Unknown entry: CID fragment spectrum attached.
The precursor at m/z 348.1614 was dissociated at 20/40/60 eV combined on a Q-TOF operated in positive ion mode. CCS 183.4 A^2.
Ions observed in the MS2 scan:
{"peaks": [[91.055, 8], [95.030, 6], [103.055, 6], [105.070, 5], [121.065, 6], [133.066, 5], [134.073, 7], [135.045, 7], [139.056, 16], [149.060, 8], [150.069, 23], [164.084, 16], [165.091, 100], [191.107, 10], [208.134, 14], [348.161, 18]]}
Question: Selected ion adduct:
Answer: [M+H]+
Question: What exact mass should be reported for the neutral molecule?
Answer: 347.1533
Question: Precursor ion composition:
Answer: C19H23FNO4+
Question: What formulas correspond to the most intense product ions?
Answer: 208.134 C12H18NO2+; 165.091 C10H13O2+; 139.056 C8H8FO+; 135.045 C8H7O2+; 105.070 C8H9+; 95.030 C6H4F+
Question: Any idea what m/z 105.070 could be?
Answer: C8H9+
Question: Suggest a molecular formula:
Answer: C19H22FNO4
Question: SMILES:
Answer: COc1ccc(CCNC(=O)C(C)Oc2ccc(F)cc2)cc1OC
